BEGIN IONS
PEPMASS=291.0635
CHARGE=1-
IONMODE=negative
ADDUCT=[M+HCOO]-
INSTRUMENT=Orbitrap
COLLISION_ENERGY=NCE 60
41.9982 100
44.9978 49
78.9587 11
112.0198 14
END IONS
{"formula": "C9H11FN2O5", "fragments": "41.9982 CNO-", "smiles": "O=c1[nH]c(=O)n(C2CC(O)C(CO)O2)cc1F", "name": "floxuridine"}
